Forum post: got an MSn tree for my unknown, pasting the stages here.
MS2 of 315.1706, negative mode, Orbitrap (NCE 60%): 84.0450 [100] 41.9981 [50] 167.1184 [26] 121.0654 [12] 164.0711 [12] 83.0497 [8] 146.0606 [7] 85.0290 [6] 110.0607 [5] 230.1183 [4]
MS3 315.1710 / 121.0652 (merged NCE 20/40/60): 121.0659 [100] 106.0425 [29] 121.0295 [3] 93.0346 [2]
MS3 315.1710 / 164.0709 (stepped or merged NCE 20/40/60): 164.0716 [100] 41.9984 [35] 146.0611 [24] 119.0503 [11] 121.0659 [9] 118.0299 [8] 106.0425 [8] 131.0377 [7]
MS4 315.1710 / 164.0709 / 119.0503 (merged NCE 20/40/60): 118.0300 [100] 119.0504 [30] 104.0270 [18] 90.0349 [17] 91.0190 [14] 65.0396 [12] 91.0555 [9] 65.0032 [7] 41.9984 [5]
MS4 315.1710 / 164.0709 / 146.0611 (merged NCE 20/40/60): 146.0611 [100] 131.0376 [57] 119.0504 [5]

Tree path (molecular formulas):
C18H23N2O3-, minus C10H14N2O2 gives C8H9O-
C18H23N2O3-, minus C9H13NO gives C9H10NO2-, minus CH3NO gives C8H7O-
C18H23N2O3-, minus C9H13NO gives C9H10NO2-, minus H2O gives C9H8NO-
Question: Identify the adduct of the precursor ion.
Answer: [M-H]-
Question: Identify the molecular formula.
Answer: C18H24N2O3
Question: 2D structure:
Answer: C1CC1C(=O)NC1CCN(C(=O)c2cc(CC)ccc2O)CC1
